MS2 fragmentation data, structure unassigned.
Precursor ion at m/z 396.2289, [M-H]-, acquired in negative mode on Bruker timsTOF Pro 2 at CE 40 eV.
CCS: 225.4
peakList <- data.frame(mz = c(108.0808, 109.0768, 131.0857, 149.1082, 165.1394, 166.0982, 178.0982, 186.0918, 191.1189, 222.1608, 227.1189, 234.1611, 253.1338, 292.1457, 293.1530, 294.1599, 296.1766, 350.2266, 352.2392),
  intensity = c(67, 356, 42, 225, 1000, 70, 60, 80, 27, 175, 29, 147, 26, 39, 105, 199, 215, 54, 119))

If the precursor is [M-H]-, then M = 396.2289 + 1.0073 = 397.2362 Da.
49 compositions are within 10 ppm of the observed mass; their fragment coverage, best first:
C23H31N3O3 -0.9 ppm, 100%
C17H32N7O2P +1.7 ppm, 98%
C16H28FN9O2 +3.0 ppm, 97%
C19H27N9O +5.8 ppm, 94%
Top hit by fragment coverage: C23H31N3O3 [-0.9 ppm, RDBE 10]
Product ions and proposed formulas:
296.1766 C18H22N3O-, loss of C5H8O2
294.1599 C18H20N3O-, loss of C5H10O2
234.1611 C13H20N3O-, loss of C10H10O2
222.1608 C12H20N3O-, loss of C11H10O2
165.1394 C10H17N2-, loss of C13H13NO3
149.1082 C9H13N2-, loss of C14H17NO3
109.0768 C6H9N2-, loss of C17H21NO3
Pieces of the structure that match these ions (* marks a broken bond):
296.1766 *n1nc(C(=O)N2CCC(*)(c3ccccc3)CC2)cc1C(C)C
294.1599 *n1nc(C(=O)N2CCC(*)(c3ccccc3)CC2)cc1C(C)C
165.1394 *c1cc(C(C)C)n(C(C)(C)C)n1
109.0768 *c1cc(C(C)C)n(*)n1
What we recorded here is 1-[1-tert-butyl-5-(propan-2-yl)-1H-pyrazole-3-carbonyl]-4-phenylpiperidine-4-carboxylic acid, with formula C23H31N3O3 and SMILES CC(C)c1cc(C(=O)N2CCC(C(=O)O)(c3ccccc3)CC2)nn1C(C)(C)C.
